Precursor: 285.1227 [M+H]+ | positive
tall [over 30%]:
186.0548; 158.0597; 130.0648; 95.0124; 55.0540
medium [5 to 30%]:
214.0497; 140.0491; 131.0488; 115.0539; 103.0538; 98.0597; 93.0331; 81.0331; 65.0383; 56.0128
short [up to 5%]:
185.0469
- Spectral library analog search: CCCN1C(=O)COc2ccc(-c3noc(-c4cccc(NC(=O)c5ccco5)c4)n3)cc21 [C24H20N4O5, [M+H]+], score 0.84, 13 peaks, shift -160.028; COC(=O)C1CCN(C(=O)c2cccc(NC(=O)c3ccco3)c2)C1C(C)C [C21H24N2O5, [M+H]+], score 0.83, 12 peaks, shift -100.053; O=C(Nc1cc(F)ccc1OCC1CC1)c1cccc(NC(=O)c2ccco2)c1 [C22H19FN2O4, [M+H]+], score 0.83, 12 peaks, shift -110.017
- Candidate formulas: C8H20N4O5S (-0.1 ppm), C14H18F2N2S (-1.6 ppm), C11H16F4N2O2 (+2.2 ppm), C16H16N2O3 (-2.4 ppm), C8H18ClFN6O2 (-3.4 ppm); 15 CHNOPSFCl formulas within 5 ppm
- Anyone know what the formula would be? C16H16N2O3
- Molecular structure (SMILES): O=C(Nc1cccc(C(=O)N2CCCC2)c1)c1ccco1
- Instrument: Orbitrap ID-X
- Energy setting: 60% (normalized)
